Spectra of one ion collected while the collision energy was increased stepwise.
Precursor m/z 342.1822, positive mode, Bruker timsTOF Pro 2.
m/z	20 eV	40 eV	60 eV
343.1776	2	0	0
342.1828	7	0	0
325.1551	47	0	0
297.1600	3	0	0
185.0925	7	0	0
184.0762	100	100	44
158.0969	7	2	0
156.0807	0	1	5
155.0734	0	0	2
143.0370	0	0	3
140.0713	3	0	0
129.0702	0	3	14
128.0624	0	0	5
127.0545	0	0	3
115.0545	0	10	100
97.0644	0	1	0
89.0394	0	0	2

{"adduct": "[M+H]+", "fragments": "325.1551 C19H21N2O3+; 184.0762 C12H10NO+", "formula": "C19H23N3O3", "smiles": "Cn1c(C(=O)NCC2(C(N)=O)CCOCC2)ccc1-c1ccccc1"}
